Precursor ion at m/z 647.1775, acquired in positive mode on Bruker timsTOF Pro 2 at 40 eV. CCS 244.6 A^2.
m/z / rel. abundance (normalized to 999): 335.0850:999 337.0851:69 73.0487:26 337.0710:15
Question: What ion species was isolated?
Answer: [2M+Na]+
Question: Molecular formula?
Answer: C14H17FN2O3S
